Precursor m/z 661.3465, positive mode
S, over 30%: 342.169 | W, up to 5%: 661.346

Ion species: [2M+Na]+. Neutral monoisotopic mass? 319.1784. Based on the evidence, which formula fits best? C18H25NO4. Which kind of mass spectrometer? Bruker timsTOF Pro 2. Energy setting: 20 eV. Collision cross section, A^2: 268.2.
